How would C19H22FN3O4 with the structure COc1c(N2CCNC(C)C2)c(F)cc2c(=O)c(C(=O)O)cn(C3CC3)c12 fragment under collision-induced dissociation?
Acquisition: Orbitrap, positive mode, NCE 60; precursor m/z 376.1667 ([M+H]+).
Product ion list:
ProductMz  Int.
44.050  268
179.038  195
192.046  366
193.041  151
217.077  233
219.057  1000
220.065  315
230.061  168
231.057  171
231.093  178
232.077  242
233.072  330
245.072  820
245.108  211
259.088  304
261.103  911
